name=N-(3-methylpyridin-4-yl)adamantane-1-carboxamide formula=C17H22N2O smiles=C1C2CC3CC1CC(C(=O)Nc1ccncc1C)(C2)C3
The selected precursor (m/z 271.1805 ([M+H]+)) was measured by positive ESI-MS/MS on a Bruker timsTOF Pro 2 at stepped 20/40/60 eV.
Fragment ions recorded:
77.039 <7> C6H5+
79.054 <11> C6H7+
91.054 <5>
93.070 <15> C7H9+
107.086 <10> C8H11+
110.060 <23>
135.118 <84> C10H15+
271.181 <100> C17H23N2O+
CCS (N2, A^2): 170.1
